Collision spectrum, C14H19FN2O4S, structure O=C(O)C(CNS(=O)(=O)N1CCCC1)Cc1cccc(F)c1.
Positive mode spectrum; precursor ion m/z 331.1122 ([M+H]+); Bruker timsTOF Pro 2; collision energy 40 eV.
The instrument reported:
strong (>30%): 70.066 [C4H8N+] 134.028 [C4H8NO2S+] 135.061 [C9H8F+] 163.055 [C10H8FO+]
medium (5-30%): 68.050 [C4H6N+] 72.081 [C4H10N+] 93.997 [CH4NO2S+] 115.056 133.046 [C9H6F+] 136.024 151.055 [C9H8FO+]
weak (<5%): 109.045 [C7H6F+] 109.991 123.061 [C8H8F+] 152.038 165.051
